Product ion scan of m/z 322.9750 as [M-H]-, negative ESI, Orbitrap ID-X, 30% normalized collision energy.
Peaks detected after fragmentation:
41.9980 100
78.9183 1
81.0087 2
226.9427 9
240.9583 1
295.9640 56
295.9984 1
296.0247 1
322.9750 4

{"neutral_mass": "323.9834", "neutral_losses": "CHN (hydrogen cyanide) to 295.9640", "formula": "C9H8BrF3N4O", "rdbe": "6", "groups": "amide, nitrile, pyrazole, trifluoromethyl, aryl bromide", "smiles": "c1(Br)c(C(F)(F)F)nn(CC(=O)NCC#N)c1C"}
